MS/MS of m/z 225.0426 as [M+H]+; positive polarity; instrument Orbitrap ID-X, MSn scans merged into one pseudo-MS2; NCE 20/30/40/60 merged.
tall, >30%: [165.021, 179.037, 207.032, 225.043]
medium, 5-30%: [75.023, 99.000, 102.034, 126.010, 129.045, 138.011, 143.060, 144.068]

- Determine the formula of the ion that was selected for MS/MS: C10H10ClN2O2+
- Which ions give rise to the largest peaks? 207.032 C10H8ClN2O+, 179.037 C9H8ClN2+, 165.021 C8H6ClN2+, 144.068 C9H8N2+, 143.060 C9H7N2+, 129.045 C8H5N2+, 102.034 C7H4N+
- What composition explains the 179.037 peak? C9H8ClN2+
- Losses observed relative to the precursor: H2O (water) to 207.032, CH2O2 (formic acid (or H2O + CO)) to 179.037, C2H4O2 (acetic acid) to 165.021
- Give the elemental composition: C10H9ClN2O2
- Anyone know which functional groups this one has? carboxylic acid, benzene ring, imidazole, aryl chloride
- Proposed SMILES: O=C(O)CCc1nc2c(Cl)cccc2[nH]1
